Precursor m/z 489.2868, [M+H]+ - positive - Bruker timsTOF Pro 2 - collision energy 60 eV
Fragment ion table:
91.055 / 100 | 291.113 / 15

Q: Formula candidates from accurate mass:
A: C29H36N4O3 (+1.6 ppm), C21H37F5N4O3 (+1.9 ppm), C20H42ClFN4O6 (+3.8 ppm), C18H36N10O6 (-4.9 ppm), C19H37ClF4N8 (+6.0 ppm); 149 CHNOPSFCl formulas within 10 ppm
Q: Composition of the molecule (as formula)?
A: C29H36N4O3
Q: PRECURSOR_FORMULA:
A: C29H37N4O3+
Q: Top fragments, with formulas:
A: 291.113 C18H15N2O2+, 91.055 C7H7+
Q: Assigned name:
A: 4-(2-{1-[1-benzyl-3-(4-methoxyphenyl)-1H-pyrazole-4-carbonyl]piperidin-4-yl}ethyl)morpholine
Q: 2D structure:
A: COc1ccc(-c2nn(Cc3ccccc3)cc2C(=O)N2CCC(CCN3CCOCC3)CC2)cc1
